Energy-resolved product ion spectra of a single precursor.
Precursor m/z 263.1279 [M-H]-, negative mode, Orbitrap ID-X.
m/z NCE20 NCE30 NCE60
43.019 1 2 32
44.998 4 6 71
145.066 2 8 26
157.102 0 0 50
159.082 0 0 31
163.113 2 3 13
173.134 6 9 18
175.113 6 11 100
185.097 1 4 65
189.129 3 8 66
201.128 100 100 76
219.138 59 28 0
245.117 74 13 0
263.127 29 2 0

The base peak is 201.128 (C14H17O-) when the collision energy is low and 175.113 (C12H15O-) when it is high.
{"fragments": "245.117 C15H17O3-; 219.138 C14H19O2-; 201.128 C14H17O-; 189.129 C13H17O-; 185.097 C13H13O-; 175.113 C12H15O-; 173.134 C13H17-; 163.113 C11H15O-", "formula": "C15H20O4", "class": "Lipids and lipid-like molecules > Prenol lipids > Terpene lactones", "smiles": "CC1=C2CC(C)(C)CC2C(O)C2=C(C1)C(=O)OC2O", "name": "Blennin B"}
